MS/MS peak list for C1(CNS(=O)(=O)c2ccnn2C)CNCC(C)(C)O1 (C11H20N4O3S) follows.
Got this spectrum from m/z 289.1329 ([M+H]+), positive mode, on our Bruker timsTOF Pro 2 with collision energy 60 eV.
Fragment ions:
pk 81.045 269 C4H5N2+
pk 82.053 165 C4H6N2+
pk 83.060 112 C4H7N2+
pk 84.081 119 C5H10N+
pk 94.066 93 C6H8N+
pk 97.040 999
pk 101.017 79 C3H5N2S+
pk 145.007 501 C4H5N2O2S+
Ion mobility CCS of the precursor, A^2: 164.4
